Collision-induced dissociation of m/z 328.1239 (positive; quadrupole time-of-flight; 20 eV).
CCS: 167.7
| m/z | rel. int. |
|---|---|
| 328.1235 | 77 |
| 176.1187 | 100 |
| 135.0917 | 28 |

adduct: [M+H]+
formula: C16H17N5OS
fragments: 176.1187 C10H14N3+, 135.0917 C8H11N2+
groups: tertiary amine; thiophene; imidazole
smiles: c1cc(-c2noc(CN3CCc4c(ncn4C4CC4)C3)n2)cs1
